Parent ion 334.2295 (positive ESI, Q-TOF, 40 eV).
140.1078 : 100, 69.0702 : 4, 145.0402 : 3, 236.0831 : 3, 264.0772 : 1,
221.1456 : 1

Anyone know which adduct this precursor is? [M+H]+. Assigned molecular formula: C19H28FN3O. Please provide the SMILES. O=C(NCCN1CCC(Nc2ccccc2F)CC1)C1CCCC1.
